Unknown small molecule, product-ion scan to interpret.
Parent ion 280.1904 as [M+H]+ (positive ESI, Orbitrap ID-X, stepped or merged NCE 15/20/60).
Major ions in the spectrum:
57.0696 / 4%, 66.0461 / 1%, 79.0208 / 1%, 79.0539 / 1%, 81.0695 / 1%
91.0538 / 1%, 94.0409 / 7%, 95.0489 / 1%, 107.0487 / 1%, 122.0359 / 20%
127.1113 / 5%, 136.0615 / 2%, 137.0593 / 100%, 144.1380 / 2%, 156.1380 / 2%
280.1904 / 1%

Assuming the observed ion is [M+H]+, M is 280.1904 - 1.0073 = 279.1831 Da.
Within 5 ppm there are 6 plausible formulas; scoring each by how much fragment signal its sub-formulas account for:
C16H25NO3 -1.1 ppm, 98%
C10H26N5O2P +2.5 ppm, 10%
C9H25N7OS -3.6 ppm, 10%
C9H22FN7O2 +4.4 ppm, 28%
The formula C16H25NO3 best accounts for the observed fragments, at -1.1 ppm and RDBE 5.
Can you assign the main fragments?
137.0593 C8H9O2+, loss of C8H17NO
127.1113 C8H15O+, loss of C8H11NO2
122.0359 C7H6O2+, loss of C9H20NO
94.0409 C6H6O+, loss of C10H20NO2
57.0696 C4H9+, loss of C12H17NO3; butyl cation
Observed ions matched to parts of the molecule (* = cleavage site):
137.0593 *Cc1ccc(O)c(OC)c1
127.1113 *C(=O)CCCCCCC
122.0359 *c1ccc(O)c(OC)c1
94.0409 *c1ccc(O)c(*)c1
Compound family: Benzenoids / Phenols
Known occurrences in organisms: Capsicum annuum
Hit: N-vanillyloctanamide, C16H25NO3, CCCCCCCC(=O)NCc1ccc(O)c(OC)c1
